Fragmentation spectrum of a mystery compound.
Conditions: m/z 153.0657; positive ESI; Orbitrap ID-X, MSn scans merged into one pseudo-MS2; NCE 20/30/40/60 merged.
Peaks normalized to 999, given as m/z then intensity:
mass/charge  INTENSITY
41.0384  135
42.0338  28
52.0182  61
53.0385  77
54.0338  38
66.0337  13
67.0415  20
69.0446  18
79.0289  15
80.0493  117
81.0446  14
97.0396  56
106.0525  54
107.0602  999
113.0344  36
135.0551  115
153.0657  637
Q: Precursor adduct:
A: [M+H]+
Q: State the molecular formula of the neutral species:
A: C7H8N2O2
Q: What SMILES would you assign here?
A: C=CCn1ccnc1C(=O)O
